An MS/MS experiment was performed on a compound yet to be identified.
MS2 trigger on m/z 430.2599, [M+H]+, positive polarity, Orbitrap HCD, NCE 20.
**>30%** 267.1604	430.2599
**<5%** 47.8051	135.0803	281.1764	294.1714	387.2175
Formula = C26H31N5O
Name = 1-{6-[(3-ETHOXYPHENYL)METHYL]-5H,6H,7H,8H-PYRIDO[4,3-D]PYRIMIDIN-2-YL}-4-PHENYLPIPERAZINE
Smiles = CCOc1cccc(CN2CCc3nc(N4CCN(c5ccccc5)CC4)ncc3C2)c1
